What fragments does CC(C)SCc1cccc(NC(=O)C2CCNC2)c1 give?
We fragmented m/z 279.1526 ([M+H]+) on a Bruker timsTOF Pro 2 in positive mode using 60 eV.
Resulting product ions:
68.0502 41
69.0341 50
70.0658 96
78.0470 57
89.0392 86
90.0472 100
91.0547 80
106.0658 91
107.0735 62
119.0732 45
130.0657 46
184.0997 51
